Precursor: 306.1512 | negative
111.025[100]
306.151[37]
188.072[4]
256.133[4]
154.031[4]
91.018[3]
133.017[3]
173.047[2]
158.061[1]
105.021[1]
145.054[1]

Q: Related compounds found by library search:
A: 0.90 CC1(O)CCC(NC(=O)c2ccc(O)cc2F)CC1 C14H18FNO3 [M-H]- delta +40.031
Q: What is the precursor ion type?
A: [M-H]-
Q: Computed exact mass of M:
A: 307.1584
Q: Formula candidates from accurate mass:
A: C17H22FNO3 (+0.3 ppm), C14H27Cl2N3 (+0.9 ppm), C11H23FN5O2P (+3.7 ppm), C12H26ClN5S (-4.1 ppm), C12H25N3O4S (+6.2 ppm); 21 CHNOPSFCl formulas within 10 ppm
Q: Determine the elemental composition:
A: C17H22FNO3
Q: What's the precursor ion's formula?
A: C17H21FNO3-
Q: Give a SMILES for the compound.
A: O=C(NC1CCOC2(CCCCC2)C1)c1ccc(O)cc1F
Q: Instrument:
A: Bruker timsTOF Pro 2
Q: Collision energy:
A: 40 eV
Q: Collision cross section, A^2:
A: 192.0
